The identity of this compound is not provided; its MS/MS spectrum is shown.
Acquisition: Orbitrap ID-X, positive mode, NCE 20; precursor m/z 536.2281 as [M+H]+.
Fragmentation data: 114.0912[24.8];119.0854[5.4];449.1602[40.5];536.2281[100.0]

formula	C29H28F3N5O2
smiles	Cc1ccc(C(=O)Nc2cccc(C(F)(F)F)c2)cc1-c1ccc2nc(NCCN3CCOCC3)ncc2c1
name	AMG-47a
